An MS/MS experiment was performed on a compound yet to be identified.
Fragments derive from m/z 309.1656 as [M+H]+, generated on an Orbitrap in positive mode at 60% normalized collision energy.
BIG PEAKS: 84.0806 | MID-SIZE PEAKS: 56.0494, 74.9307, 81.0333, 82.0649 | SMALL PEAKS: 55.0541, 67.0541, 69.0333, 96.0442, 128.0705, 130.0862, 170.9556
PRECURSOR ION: C12H25N2O7+
FORMULA: C12H24N2O7
RDBE: 2
CLASS: Amino acids, peptides, and analogues
NP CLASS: Carbohydrates; Aminosugars and aminoglycosides; Aminosugars
GROUPS: carboxylic acid, ketone, alcohol, primary amine, secondary amine
NAME: fructosyl-lysine
SMILES: NC(CCCCNCC(=O)C(O)C(O)C(O)CO)C(=O)O
